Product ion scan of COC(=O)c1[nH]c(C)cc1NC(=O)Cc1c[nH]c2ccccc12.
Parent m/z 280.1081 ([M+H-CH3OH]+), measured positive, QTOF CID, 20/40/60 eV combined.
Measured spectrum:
130.066	100	C9H8N+
252.113	16	C15H14N3O+
216.103	15
105.034	15
77.038	12	C6H5+
103.054	12
280.108	9	C16H14N3O2+
235.086	9	C15H11N2O+
188.108	4
128.051	4	C9H6N+
236.118	2	C15H14N3+
135.055	2	C7H7N2O+
Ion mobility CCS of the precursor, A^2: 164.5
